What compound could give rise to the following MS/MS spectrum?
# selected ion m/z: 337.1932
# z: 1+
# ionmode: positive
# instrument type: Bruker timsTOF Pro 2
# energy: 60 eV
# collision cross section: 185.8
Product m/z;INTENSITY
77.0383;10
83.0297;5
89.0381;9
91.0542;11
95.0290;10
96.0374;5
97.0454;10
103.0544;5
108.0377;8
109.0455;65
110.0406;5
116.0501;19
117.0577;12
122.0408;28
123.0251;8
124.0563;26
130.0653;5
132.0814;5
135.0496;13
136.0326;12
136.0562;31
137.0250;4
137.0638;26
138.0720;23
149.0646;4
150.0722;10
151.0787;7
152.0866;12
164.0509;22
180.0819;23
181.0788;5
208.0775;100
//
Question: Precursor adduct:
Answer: [M+H]+
Question: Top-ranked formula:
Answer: C18H25FN2O3
Question: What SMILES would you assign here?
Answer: O=C(NC(CO)C1CCCC1)c1ccc(N2CCOCC2)c(F)c1
Question: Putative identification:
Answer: N-(1-cyclopentyl-2-hydroxyethyl)-3-fluoro-4-(morpholin-4-yl)benzamide
